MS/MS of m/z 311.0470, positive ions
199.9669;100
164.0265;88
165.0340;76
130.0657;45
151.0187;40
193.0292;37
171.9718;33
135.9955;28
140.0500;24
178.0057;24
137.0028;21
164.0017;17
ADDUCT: [M+H]+
CANDIDATE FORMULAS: C9H4F6N6 (-1.4 ppm), C13H14ClF3OS (-2.8 ppm), C13H12Cl2N4O (+2.9 ppm), C6H14ClF2N4O4P (-3.9 ppm); 81 CHNOPSFCl formulas within 10 ppm
FORMULA: C13H12Cl2N4O
PRECURSOR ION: C13H13Cl2N4O+
FRAGMENTS: 199.9669 C8H4Cl2NO+; 164.0265 C9H7ClN+; 130.0657 C9H8N+
RDBE: 9
SMILES: Cn1nncc1C(=O)N1CCCc2cc(Cl)cc(Cl)c21
INSTRUMENT: Bruker timsTOF Pro 2
COLLISION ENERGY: 60 eV
CCS: 165.1
